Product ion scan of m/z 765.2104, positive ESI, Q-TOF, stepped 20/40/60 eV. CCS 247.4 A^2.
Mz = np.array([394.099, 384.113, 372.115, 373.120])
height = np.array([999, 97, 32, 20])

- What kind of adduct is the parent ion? [2M+Na]+
- State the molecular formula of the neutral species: C16H16F3N3O4
- Precursor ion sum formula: C32H32F6N6NaO8+
